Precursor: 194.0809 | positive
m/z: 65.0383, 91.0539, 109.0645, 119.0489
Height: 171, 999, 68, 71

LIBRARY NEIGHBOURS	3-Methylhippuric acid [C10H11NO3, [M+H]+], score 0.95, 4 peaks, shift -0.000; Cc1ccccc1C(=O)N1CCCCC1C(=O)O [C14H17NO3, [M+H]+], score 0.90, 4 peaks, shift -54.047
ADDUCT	[M+H]+
FORMULA	C10H11NO3
PRECURSOR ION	C10H12NO3+
GROUPS	carboxylic acid, amide, benzene ring
SMILES	O=C(NCC(=O)O)c1ccccc1C
NAME	2-Methylhippuric acid
INSTRUMENT	Orbitrap ID-X
COLLISION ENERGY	NCE 60
